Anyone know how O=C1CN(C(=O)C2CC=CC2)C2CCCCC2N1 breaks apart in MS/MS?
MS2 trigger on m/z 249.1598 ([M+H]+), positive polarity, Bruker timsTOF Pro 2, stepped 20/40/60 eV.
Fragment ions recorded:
65.039=30 = C5H5+
67.054=156 = C5H7+
77.039=23 = C6H5+
79.054=78 = C6H7+
81.070=221 = C6H9+
95.049=27 = C6H7O+
96.081=31 = C6H10N+
98.097=283 = C6H12N+
101.035=42 = C3H5N2O2+
110.097=200 = C7H12N+
127.123=101 = C7H15N2+
138.092=34 = C8H12NO+
153.103=37 = C8H13N2O+
155.118=472 = C8H15N2O+
181.098=102 = C9H13N2O2+
203.155=47 = C13H19N2+
221.165=189 = C13H21N2O+
249.160=1000 = C14H21N2O2+
